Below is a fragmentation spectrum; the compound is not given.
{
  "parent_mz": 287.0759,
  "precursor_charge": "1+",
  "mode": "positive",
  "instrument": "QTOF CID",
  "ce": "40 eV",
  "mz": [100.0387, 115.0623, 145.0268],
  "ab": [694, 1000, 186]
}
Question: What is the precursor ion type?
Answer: [M+H]+
Question: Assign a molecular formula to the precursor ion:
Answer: C11H10F3N4O2+
Question: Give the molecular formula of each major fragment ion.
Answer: 145.0268 C7H4F3+, 115.0623 C3H7N4O+
Question: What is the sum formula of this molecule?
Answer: C11H9F3N4O2
Question: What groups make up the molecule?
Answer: amide; methoxy; benzene ring; aryl fluoride
Question: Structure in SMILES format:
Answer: COc1nc(NC(=O)Cc2cc(F)c(F)cc2F)n[nH]1
Question: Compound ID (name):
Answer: N-(5-methoxy-1H-1,2,4-triazol-3-yl)-2-(2,4,5-trifluorophenyl)acetamide
